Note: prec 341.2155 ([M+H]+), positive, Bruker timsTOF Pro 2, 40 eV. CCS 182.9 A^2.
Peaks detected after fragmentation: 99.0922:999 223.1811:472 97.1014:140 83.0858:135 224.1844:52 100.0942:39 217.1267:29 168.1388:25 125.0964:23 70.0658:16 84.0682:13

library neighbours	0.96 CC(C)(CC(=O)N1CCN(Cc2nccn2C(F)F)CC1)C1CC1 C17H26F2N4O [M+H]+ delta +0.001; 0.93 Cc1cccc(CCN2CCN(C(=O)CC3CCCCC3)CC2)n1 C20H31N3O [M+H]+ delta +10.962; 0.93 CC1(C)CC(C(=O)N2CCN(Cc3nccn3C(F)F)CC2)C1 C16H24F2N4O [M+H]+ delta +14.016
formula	C17H26F2N4O
fragments	223.1811 C13H23N2O+, 99.0922 C5H11N2+, 97.1014 C7H13+, 83.0858 C6H11+
rdbe	6
groups	amide; tertiary amine; piperazine; imidazole
smiles	CC1(CC(=O)N2CCN(Cc3nccn3C(F)F)CC2)CCCC1
name	1-(4-{[1-(difluoromethyl)-1H-imidazol-2-yl]methyl}piperazin-1-yl)-2-(1-methylcyclopentyl)ethan-1-one
